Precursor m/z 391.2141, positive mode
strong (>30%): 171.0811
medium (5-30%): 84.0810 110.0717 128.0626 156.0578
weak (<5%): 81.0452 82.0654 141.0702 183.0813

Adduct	[M+H]+
Formula	C23H26N4O2
Fragments	171.0811 C12H11O+; 141.0702 C11H9+; 128.0626 C10H8+; 110.0717 C5H8N3+; 84.0810 C5H10N+
Diagnostic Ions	84.0810 = tetrahydropyridinium (piperidine type)
Rdbe	13
Smiles	COc1ccc2cccc(CC(=O)N3CCC(N(C)c4cccnn4)CC3)c2c1
Name	2-(7-methoxynaphthalen-1-yl)-1-{4-[methyl(pyridazin-3-yl)amino]piperidin-1-yl}ethan-1-one
Instrument	Bruker timsTOF Pro 2
Collision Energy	60 eV
Ccs	186.7
